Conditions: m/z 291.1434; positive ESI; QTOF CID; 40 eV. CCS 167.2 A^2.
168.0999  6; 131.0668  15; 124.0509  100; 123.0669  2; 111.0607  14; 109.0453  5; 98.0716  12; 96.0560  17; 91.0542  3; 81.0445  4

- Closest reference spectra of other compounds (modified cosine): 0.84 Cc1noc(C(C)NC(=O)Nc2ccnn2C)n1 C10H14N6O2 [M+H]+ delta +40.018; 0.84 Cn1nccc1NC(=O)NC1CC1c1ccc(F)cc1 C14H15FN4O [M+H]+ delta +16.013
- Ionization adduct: [M+H]+
- What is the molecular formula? C12H17F3N4O
- SMILES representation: Cn1ccc(NC(=O)NC(C2CCCC2)C(F)(F)F)n1
